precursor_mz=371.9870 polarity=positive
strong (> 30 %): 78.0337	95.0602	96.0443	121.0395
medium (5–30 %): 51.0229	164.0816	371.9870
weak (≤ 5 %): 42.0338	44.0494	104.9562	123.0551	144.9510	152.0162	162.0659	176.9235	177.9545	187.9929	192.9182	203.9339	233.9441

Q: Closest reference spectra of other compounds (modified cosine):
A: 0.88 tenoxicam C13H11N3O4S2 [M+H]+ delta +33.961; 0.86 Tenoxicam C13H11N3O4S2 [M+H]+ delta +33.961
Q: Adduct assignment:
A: [M+H]+
Q: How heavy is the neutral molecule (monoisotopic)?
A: 370.9801
Q: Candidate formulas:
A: C13H10ClN3O4S2 (-1.1 ppm), C14H3ClFN7OS (+1.3 ppm), C13H3FN7O2PS (+1.8 ppm), C13H13Cl2F2NOS2 (+3.7 ppm); 68 CHNOPSFCl formulas within 5 ppm
Q: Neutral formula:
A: C13H10ClN3O4S2
Q: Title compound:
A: Lornoxicam
Q: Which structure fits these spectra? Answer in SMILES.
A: CN1C(C(=O)Nc2ccccn2)=C(O)c2sc(Cl)cc2S1(=O)=O
Q: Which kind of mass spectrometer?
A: Orbitrap ID-X, MSn scans merged into one pseudo-MS2
Q: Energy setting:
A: merged NCE 20/30/40/60
